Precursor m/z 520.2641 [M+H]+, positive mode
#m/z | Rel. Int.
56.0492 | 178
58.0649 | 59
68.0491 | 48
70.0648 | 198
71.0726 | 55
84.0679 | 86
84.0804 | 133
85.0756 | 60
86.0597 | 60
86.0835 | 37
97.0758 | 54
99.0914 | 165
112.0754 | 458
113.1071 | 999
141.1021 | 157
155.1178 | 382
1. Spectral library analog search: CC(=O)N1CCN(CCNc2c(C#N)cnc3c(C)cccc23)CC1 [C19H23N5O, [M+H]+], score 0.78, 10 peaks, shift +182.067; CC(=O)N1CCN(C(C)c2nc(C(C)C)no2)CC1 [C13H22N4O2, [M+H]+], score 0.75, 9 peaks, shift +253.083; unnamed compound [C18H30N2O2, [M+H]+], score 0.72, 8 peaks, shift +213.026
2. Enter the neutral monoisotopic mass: 519.2570
3. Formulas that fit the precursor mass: C25H32F3N7O2 (-0.3 ppm), C18H41N5O10S (-1.1 ppm), C25H43FNO5PS (-3.0 ppm); 109 CHNOPSFCl formulas within 5 ppm
4. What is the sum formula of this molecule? C25H32F3N7O2
5. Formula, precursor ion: C25H33F3N7O2+
6. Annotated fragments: 155.1178 C8H15N2O+; 141.1021 C7H13N2O+; 113.1071 C6H13N2+; 112.0754 C6H10NO+; 99.0914 C5H11N2+; 84.0804 C5H10N+; 70.0648 C4H8N+; 56.0492 C3H6N+
7. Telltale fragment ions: 84.0804 = tetrahydropyridinium (piperidine type)
8. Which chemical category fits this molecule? Piperidines / Phenylpiperidines
9. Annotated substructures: amide, tertiary amine, benzene ring, piperidine, piperazine, trifluoromethyl
10. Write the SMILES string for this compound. CC(=O)N1CCN(CCOc2ccc(C3CCN(C4=Nn5c(nnc5C(F)(F)F)CC4)CC3)cc2)CC1
11. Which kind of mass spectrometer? Orbitrap ID-X
12. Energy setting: 60% (normalized)
